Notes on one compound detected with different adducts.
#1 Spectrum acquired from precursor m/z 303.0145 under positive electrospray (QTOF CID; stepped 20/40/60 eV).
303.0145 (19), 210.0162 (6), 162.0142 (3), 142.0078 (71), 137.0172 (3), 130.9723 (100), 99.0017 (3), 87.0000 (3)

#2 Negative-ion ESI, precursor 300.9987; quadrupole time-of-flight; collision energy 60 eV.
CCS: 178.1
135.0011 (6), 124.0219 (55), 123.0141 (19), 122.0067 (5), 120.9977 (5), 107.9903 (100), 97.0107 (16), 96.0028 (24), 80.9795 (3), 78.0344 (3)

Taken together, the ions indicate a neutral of 302.0072 from 303.0145 as [M+H]+, 302.0060 from 300.9987 as [M-H]-.
- Best-fit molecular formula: C10H11ClN4OS2
- Peak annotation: from the [M+H]+ precursor, 142.0078 C4H4N3OS+; 137.0172 C6H5N2S+; 130.9723 C5H4ClS+; 99.0017 C3H3N2S+
- Suggested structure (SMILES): Cc1nnc(NC(=O)N(C)Cc2ccc(Cl)s2)s1
- Compound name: 3-[(5-chlorothiophen-2-yl)methyl]-3-methyl-1-(5-methyl-1,3,4-thiadiazol-2-yl)urea
